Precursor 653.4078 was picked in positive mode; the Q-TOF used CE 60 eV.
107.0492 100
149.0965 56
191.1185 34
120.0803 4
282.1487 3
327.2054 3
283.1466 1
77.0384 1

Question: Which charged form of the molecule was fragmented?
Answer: [2M+H]+
Question: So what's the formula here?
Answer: C20H26N2O2
Question: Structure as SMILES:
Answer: c1(C)ccc(C(=O)NCC)cc1NCc1ccc(OCCC)cc1
